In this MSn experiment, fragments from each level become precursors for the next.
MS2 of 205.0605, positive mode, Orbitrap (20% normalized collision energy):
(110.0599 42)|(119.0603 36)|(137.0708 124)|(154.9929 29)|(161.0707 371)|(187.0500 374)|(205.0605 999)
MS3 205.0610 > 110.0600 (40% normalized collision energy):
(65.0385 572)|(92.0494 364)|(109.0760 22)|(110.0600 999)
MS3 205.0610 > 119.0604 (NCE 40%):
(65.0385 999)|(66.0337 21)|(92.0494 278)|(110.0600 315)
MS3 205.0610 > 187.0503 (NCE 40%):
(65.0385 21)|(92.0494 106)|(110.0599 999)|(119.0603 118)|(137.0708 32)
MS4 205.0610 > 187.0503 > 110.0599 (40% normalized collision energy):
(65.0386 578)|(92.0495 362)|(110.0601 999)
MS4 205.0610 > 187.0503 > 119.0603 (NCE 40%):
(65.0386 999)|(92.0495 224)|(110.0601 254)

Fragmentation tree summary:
C10H9N2O3+ -(C3H2O3)-> C7H7N2+
C10H9N2O3+ -(H2O)-> C10H7N2O2+ -(C3O2)-> C7H7N2+
{"adduct": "[M+H]+", "formula": "C10H8N2O3", "smiles": "Cc1ccc2ncc(C(=O)O)c(=O)n2c1", "name": "7-methyl-4-oxo-4H-pyrido[1,2-a]pyrimidine-3-carboxylic acid"}
